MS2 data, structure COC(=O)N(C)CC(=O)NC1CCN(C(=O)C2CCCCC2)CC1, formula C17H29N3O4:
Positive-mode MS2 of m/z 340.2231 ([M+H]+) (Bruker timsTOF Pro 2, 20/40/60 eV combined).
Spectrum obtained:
large, above 30% of base peak	83.0856 [C6H11+] 102.0552 [C4H8NO2+] 130.0503 [C5H8NO3+] 230.1507 [C10H20N3O3+] 340.2234 [C17H30N3O4+]
medium, 5-30%	84.0809 [C5H10N+]
small, below 5%	101.1076 [C5H13N2+] 111.0808 [C7H11O+] 194.1548 [C12H20NO+] 198.1242 [C9H16N3O2+] 308.1975 [C16H26N3O3+]
CCS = 179.2
